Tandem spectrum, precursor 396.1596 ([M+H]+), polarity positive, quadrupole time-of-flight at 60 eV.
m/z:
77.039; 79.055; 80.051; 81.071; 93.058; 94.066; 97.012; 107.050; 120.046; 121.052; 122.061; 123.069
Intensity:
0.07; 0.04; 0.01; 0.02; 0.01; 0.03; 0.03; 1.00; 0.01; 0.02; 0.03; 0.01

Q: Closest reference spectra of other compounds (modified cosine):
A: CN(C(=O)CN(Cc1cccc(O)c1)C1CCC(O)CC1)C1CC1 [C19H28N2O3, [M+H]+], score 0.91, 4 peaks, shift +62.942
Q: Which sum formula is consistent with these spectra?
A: C18H25N3O5S
Q: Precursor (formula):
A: C18H26N3O5S+
Q: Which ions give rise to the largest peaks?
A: 122.061 C7H8NO+; 107.050 C7H7O+; 94.066 C6H8N+; 79.055 C6H7+; 77.039 C6H5+
Q: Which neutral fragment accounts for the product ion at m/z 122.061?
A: C11H18N2O4S
Q: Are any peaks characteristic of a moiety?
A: 107.050 = hydroxybenzyl; 77.039 = phenyl
Q: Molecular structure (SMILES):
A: CC(C)Oc1ccc(CNC(=O)N2CC3(C2)C(C(N)=O)CCS3(=O)=O)cc1
